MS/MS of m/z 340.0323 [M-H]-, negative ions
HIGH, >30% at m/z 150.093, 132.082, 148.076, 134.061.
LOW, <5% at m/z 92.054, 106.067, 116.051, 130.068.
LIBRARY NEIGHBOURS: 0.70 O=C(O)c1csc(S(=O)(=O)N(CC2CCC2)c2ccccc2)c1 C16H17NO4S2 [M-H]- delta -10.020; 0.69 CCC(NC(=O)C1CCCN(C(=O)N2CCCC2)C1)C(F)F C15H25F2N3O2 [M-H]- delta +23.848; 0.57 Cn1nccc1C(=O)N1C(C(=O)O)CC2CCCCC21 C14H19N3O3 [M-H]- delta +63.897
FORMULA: C14H15NO5S2
GROUPS: carboxylic acid, alcohol, aniline nitrogen, sulfonamide, benzene ring, thiophene
SMILES: CC(O)CN(c1ccccc1)S(=O)(=O)c1cc(C(=O)O)cs1
INSTRUMENT: Bruker timsTOF Pro 2
COLLISION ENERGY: 40 eV
CCS: 176.3
